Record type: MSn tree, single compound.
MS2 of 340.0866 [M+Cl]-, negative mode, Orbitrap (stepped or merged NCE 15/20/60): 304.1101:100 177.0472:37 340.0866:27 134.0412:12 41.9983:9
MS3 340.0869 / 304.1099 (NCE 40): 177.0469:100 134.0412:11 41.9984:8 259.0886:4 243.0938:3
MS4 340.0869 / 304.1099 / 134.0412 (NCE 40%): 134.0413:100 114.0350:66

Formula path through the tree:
C15H16ClFN3O3-, minus ClH gives C15H15FN3O3-, minus C7H10N2O3 gives C8H5FN-
{"formula": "C15H16FN3O3", "smiles": "C1CN(C(=O)c2cc3c(F)cccc3[nH]2)CCC1(O)C(N)=O"}
